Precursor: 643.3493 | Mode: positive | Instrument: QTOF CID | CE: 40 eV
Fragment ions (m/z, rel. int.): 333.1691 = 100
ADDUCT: [2M+Na]+
FORMULA: C18H22N4O
PRECURSOR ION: C36H44N8NaO2+
RDBE: 10
